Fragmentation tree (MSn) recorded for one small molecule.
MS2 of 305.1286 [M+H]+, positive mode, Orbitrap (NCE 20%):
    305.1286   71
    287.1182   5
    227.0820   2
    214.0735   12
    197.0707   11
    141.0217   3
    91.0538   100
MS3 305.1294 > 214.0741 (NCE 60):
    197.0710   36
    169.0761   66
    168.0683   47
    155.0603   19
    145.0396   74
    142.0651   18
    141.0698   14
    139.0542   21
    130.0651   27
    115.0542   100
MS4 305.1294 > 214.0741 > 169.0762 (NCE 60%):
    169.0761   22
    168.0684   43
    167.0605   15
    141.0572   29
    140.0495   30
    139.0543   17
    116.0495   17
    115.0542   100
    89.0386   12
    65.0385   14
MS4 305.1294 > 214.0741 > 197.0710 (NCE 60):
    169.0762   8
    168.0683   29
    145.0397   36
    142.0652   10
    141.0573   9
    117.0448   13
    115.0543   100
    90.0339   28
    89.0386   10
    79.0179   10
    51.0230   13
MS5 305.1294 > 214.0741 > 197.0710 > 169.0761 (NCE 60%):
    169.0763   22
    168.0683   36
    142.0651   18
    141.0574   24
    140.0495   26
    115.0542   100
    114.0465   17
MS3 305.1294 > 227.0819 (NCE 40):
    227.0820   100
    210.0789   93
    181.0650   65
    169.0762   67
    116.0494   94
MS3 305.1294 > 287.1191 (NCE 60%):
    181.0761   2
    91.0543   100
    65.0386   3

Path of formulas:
C19H17N2O2+ -(C7H7)-> C12H10N2O2+ -(CHO2)-> C11H9N2+
C19H17N2O2+ -(C7H7)-> C12H10N2O2+ -(HO)-> C12H9N2O+ -(CO)-> C11H9N2+
C19H17N2O2+ -(C6H6)-> C13H11N2O2+
C19H17N2O2+ -(H2O)-> C19H15N2O+
Formula	C19H16N2O2
Class	Benzopyrazoles / Indazoles
Smiles	OCc1ccc(-c2nn(Cc3ccccc3)c3ccccc23)o1
Name	yc-1
